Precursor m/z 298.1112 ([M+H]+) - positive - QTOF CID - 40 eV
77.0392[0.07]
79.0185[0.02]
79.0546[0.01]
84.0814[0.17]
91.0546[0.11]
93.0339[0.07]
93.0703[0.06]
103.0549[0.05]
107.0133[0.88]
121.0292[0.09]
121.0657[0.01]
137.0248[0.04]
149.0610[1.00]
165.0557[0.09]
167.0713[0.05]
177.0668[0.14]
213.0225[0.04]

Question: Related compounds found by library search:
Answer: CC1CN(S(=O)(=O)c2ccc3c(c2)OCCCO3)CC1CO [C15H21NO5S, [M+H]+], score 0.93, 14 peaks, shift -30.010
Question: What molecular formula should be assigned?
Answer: C14H19NO4S
Question: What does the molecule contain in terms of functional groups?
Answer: sulfonamide, benzene ring, piperidine
Question: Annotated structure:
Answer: O=S(=O)(c1ccc2c(c1)OCCCO2)N1CCCCC1
